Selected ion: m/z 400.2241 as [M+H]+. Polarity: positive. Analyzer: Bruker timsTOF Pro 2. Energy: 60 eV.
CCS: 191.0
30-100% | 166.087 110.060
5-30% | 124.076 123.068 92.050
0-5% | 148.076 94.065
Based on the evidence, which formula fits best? C22H29N3O4
Elucidated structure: CCOc1ccccc1N1CCN(C(=O)C(C)(O)Cn2ccc(C)cc2=O)CC1
